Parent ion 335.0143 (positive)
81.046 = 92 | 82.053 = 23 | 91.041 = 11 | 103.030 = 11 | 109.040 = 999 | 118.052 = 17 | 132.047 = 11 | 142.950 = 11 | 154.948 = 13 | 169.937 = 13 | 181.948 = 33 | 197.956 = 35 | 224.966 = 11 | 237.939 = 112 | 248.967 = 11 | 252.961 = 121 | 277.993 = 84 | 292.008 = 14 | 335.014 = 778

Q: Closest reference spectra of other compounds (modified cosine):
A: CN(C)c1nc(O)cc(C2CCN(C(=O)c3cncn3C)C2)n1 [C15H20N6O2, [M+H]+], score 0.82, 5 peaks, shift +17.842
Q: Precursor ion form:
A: [M+H]+
Q: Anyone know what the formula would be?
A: C13H11BrN4O2
Q: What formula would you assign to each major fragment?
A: 252.961 C9H6BrN2O2+; 81.046 C4H5N2+
Q: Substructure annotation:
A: methoxy; benzene ring; pyrazole; aryl bromide
Q: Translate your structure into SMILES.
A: COc1ccc(Br)cc1-c1noc(-c2ccnn2C)n1
Q: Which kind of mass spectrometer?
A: Bruker timsTOF Pro 2
Q: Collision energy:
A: stepped 20/40/60 eV
Q: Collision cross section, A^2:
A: 174.6
